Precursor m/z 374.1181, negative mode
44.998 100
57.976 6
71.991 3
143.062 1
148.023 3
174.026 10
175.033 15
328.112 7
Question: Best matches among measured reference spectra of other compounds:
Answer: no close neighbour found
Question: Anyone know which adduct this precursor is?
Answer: [M+HCOO]-
Question: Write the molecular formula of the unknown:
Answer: C17H19N3O2S
Question: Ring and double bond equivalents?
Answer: 10
Question: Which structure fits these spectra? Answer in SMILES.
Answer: COCCNC(=O)CCc1csc2nc(-c3ccccc3)cn12
Question: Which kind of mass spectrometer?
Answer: Orbitrap ID-X, MSn scans merged into one pseudo-MS2
Question: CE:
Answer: stepped or merged NCE 15/20/40/60
